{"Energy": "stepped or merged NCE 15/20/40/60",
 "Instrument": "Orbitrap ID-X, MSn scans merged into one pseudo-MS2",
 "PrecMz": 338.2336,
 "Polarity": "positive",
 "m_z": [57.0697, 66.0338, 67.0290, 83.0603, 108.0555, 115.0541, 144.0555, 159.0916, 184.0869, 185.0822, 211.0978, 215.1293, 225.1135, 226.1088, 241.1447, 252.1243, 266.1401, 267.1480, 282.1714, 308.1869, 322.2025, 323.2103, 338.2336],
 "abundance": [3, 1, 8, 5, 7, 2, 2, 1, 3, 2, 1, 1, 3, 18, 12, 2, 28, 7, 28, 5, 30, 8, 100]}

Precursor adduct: [M+H]+. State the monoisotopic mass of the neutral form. 337.2266. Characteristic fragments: 57.0697 = butyl cation. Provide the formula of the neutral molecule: C20H27N5. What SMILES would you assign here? CCCCNc1cc(C)nc2nc(-c3ccc(C(C)(C)C)cc3)nn12.
